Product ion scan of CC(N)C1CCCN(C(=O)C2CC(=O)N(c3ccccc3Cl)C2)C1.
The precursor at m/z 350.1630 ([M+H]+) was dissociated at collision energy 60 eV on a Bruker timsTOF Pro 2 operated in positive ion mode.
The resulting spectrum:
77.039/13 C6H5+;84.081/3 C5H10N+;
104.050/3 C7H6N+;105.058/3 C7H7N+;
111.000/7 C6H4Cl+;112.112/19 C7H14N+;
130.066/13 C9H8N+;131.073/7 C9H9N+;
138.011/23 C7H5ClN+;140.027/100 C7H7ClN+;
166.043/6 C9H9ClN+;194.038/7 C10H9ClNO+
Ion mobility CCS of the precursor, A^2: 179.3
